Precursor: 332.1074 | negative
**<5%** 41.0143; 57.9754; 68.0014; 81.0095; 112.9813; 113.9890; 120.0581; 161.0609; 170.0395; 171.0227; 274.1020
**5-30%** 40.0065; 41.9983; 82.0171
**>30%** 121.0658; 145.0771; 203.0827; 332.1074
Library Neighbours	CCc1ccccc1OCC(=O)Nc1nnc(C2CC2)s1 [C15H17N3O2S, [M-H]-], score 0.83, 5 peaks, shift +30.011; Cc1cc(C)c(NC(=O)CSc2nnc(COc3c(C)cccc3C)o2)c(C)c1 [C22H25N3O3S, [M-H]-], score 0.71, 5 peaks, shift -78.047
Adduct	[M-H]-
Formula	C16H19N3O3S
Diagnostic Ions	41.9983 = cyanate
Groups	amide; benzene ring
Smiles	Cc1cccc(C)c1OCC(=O)Nc1nnc(C2CCCO2)s1
Instrument	Orbitrap ID-X, MSn scans merged into one pseudo-MS2
Collision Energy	stepped or merged NCE 20/40/45/60
